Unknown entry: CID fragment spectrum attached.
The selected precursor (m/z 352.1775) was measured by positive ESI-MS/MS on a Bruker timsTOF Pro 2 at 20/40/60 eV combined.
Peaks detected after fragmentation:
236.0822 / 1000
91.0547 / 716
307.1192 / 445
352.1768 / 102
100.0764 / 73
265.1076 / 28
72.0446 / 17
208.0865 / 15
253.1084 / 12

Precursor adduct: [M+H]+. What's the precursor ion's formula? C19H22N5O2+. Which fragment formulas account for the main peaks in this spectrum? 307.1192 C17H15N4O2+, 236.0822 C14H10N3O+, 100.0764 C5H10NO+, 91.0547 C7H7+. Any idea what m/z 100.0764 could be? C5H10NO+. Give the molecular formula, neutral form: C19H21N5O2. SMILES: CN(C)C(=O)CCNC(=O)c1cnc2c(cnn2Cc2ccccc2)c1.
